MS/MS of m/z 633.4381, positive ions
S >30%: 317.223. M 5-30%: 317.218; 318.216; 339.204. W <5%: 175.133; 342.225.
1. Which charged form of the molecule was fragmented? [2M+H]+
2. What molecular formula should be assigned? C19H28N2O2
3. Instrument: Bruker timsTOF Pro 2
4. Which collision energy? 20 eV
5. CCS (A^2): 256.7
